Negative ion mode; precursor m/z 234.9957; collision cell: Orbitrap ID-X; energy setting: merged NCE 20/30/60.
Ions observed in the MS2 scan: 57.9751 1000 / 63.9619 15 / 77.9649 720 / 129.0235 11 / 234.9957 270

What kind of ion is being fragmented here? [M-H]-
What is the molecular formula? C5H8N4O3S2
So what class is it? Organoheterocyclic compounds > Azoles > Thiadiazoles
Substructures: sulfonamide
Connectivity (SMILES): CC(=O)N=c1sc(S(N)(=O)=O)nn1C
Identify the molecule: methazolamide
